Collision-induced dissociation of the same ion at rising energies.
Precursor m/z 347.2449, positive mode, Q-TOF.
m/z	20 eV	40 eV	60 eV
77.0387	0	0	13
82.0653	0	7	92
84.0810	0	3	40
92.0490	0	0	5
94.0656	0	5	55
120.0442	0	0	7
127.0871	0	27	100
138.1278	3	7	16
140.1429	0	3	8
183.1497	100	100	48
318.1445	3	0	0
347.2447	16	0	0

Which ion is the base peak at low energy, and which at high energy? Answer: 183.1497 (C10H19N2O+) and 127.0871 (C6H11N2O+), respectively.
Adduct	[M+H]+
Fragments	183.1497 C10H19N2O+, 138.1278 C9H16N+, 127.0871 C6H11N2O+, 94.0656 C6H8N+, 84.0810 C5H10N+, 82.0653 C5H8N+, 77.0387 C6H5+
Formula	C19H30N4O2
Smiles	CC(C)CN1CCC(CNC(=O)NCCC(=O)Nc2ccccc2)C1
